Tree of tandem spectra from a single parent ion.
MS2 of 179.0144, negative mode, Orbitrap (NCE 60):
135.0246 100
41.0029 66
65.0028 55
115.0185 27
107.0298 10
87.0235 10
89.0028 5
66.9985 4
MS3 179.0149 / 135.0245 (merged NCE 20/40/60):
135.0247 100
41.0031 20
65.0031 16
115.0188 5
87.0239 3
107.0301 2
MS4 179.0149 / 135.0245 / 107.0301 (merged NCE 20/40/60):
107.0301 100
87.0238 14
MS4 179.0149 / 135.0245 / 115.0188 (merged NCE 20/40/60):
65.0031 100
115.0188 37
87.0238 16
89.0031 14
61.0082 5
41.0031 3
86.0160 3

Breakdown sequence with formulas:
C9H4FO3-, minus CO2 gives C8H4FO-, minus CO gives C7H4F-
C9H4FO3-, minus CO2 gives C8H4FO-, minus FH gives C8H3O-
Q: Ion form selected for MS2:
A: [M-H]-
Q: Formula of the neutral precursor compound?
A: C9H5FO3
Q: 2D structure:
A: O=C(O)c1coc2cc(F)ccc12
